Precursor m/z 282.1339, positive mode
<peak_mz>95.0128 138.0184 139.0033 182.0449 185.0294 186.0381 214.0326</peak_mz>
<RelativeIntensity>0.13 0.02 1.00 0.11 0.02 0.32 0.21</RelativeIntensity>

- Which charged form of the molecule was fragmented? [M+H]+
- Give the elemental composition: C14H19NO5
- Which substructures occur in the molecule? carboxylic acid, amide, morpholine, furan
- Tentative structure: CC(C)CC1COCCN1C(=O)c1ccc(C(=O)O)o1
- Name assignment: 5-[3-(2-methylpropyl)morpholine-4-carbonyl]furan-2-carboxylic acid
- Instrument: Bruker timsTOF Pro 2
- Collision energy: 40 eV
- Collision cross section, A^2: 164.8
